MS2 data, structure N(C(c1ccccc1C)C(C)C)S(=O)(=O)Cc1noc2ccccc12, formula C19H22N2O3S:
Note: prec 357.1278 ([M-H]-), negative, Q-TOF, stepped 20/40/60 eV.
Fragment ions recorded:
| m/z | rel. int. | ion |
|---|---|---|
| 357.1291 | 100 | C19H21N2O3S- |
| 309.1612 | 15 |  |
| 293.1665 | 80 |  |
| 266.1568 | 4 |  |
| 265.1615 | 10 |  |
| 226.0899 | 6 | C11H16NO2S- |
| 182.0283 | 10 | C8H8NO2S- |
| 148.0407 | 7 |  |
| 147.1175 | 6 | C11H15- |
| 134.0376 | 6 |  |
| 132.0453 | 7 | C8H6NO- |
| 130.0297 | 5 | C8H4NO- |
| 120.0463 | 9 | C7H6NO- |
| 118.0422 | 9 |  |
| 118.0301 | 45 | C7H4NO- |
| 117.0349 | 8 | C8H5O- |
| 106.0427 | 23 |  |
| 93.0349 | 8 |  |
| 64.9707 | 9 | HO2S- |
| 63.9632 | 9 | O2S- |
Ion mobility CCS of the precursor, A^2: 180.6
